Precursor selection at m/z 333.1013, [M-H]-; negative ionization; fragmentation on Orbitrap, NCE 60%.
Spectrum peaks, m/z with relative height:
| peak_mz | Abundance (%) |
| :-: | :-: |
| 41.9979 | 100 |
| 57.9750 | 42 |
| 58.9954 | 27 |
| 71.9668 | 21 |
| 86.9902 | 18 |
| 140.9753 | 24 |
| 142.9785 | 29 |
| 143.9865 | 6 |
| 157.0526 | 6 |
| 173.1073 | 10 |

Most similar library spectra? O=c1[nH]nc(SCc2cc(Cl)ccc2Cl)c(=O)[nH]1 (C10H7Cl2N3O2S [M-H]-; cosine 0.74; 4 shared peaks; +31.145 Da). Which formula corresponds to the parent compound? C15H18N4O3S. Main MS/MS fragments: 142.9785 C3HN3O2S-, 57.9750 CNS-, 41.9979 CNO-. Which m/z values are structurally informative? 41.9979 = cyanate. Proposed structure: CCCCc1ccc(NC(=O)CSc2n[nH]c(=O)[nH]c2=O)cc1.
